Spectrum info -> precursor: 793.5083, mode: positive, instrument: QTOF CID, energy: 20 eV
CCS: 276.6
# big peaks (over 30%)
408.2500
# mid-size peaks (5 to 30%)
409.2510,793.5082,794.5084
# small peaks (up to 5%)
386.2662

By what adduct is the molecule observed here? [2M+Na]+. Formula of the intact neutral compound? C20H31N7O. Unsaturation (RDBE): 9.
